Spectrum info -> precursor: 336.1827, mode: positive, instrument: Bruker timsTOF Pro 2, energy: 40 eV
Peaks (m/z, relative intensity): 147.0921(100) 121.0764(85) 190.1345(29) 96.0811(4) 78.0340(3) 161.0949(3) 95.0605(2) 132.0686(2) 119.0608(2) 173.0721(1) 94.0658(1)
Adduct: [M+H]+
Formula: C19H21N5O
Smiles: c1ccc2nc(C(C)N3CCN(c4ccccn4)CC3)[nH]c(=O)c2c1
